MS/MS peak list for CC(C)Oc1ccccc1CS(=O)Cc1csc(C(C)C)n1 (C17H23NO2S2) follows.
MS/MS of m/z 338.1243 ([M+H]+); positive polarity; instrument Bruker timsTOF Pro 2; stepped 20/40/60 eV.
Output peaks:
# m/z | I(rel) | Annotation
77.0387 | 15 | C6H5+
79.0542 | 11 | C6H7+
91.0548 | 3 | C7H7+
107.0497 | 100 | C7H7O+
121.0653 | 2 | C8H9O+
149.0968 | 52 | C10H13O+
Collision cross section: 172.3
